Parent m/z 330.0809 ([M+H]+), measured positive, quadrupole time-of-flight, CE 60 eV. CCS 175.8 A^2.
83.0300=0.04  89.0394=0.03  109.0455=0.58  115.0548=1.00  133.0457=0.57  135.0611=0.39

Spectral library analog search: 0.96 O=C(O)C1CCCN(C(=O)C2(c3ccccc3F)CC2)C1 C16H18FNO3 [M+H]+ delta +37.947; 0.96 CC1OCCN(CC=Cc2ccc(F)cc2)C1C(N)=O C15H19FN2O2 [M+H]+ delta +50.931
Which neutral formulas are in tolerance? C11H18Cl2F5N (-0.1 ppm), C19H17Cl2N (-0.6 ppm), C17H13ClFN3O (+1.5 ppm), C10H18ClFN3O4P (+8.7 ppm), C10H12FN7O3S (+9.1 ppm); 71 CHNOPSFCl formulas within 10 ppm
What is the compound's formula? C17H13ClFN3O
Predicted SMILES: O=C(Nc1nc2c(Cl)cccc2[nH]1)C1(c2ccccc2F)CC1
Molecule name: N-(4-chloro-1H-1,3-benzodiazol-2-yl)-1-(2-fluorophenyl)cyclopropane-1-carboxamide
